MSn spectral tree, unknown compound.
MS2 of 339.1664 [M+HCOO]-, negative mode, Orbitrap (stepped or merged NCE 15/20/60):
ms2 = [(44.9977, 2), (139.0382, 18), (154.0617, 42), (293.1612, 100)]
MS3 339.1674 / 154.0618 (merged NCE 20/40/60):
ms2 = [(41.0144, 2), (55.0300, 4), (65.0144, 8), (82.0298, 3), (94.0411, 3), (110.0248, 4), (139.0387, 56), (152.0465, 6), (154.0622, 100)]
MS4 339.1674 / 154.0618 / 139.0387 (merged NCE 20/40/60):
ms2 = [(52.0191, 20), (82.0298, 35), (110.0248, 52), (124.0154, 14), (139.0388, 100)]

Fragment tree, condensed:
C15H23N4O5-, minus C9H15NO3 gives C6H8N3O2-, minus CH3 gives C5H5N3O2-
formula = C14H22N4O3
smiles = COC(=O)c1cc(NC(=O)NCC2(C(C)C)CC2)n(C)n1
